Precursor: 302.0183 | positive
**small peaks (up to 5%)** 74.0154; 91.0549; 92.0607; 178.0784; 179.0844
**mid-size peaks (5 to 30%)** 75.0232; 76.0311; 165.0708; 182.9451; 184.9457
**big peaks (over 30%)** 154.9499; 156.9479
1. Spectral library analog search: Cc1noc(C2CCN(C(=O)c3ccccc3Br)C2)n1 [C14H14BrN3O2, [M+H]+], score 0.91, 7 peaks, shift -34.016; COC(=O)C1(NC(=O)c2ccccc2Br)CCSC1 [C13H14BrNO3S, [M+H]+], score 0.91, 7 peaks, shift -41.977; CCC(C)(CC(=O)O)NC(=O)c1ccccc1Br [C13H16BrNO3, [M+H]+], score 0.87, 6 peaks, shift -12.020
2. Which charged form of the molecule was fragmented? [M+H-CH3OH]+
3. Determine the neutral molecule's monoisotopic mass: 333.0364
4. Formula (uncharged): C16H16BrNO2
5. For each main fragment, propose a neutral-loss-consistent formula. 154.9499 C6H4Br+; 76.0311 C6H4+; 75.0232 C6H3+
6. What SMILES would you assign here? COCc1cccc(CNC(=O)c2ccc(Br)cc2)c1
7. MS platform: Bruker timsTOF Pro 2
8. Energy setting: 60 eV
9. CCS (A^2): 158.9
